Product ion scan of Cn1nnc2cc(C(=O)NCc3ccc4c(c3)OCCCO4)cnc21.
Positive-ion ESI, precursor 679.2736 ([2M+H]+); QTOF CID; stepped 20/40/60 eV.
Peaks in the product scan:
#m/z intensidad asignación
340.141 999 C17H18N5O3+
312.133 45
163.076 334 C10H11O2+
